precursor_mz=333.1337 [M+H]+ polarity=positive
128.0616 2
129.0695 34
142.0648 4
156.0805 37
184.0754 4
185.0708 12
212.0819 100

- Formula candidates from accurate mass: C11H20N6O4S (-0.8 ppm), C14H24F4S2 (+2.6 ppm), C19H16N4O2 (-2.7 ppm), C10H18FN8O2P (-3.1 ppm), C12H21N4O5P (+4.4 ppm); 33 CHNOPSFCl formulas within 5 ppm
- Molecular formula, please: C19H16N4O2
- What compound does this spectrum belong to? 2-{8-METHYL-3-OXO-2H,3H,5H-PYRAZOLO[4,3-C]QUINOLIN-2-YL}-N-PHENYLACETAMIDE
- Structure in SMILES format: Cc1ccc2ncc3c(=O)n(CC(=O)Nc4ccccc4)[nH]c3c2c1
- Instrument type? Orbitrap ID-X
- Collision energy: NCE 60%
